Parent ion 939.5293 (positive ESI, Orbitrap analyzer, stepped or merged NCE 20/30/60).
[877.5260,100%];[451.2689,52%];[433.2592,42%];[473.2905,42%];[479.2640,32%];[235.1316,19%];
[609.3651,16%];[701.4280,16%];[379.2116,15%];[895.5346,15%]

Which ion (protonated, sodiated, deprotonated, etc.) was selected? [M+Na]+
Top-ranked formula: C47H80O17
Ontology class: Organic oxygen compounds > Organooxygen compounds
Pathway, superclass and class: Polyketides / Polyethers
Common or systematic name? Maduramicin
Structure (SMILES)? COC1CC(OC2CC(C3OC(C)(O)C(C)CC3C)OC2C2(C)CCC(C3(C)CCC4(CC(O)C(C)C(C(C)C5OC(O)(CC(=O)O)C(C)C(OC)C5OC)O4)O3)O2)OC(C)C1OC
Occurrence, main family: Thermomonosporaceae
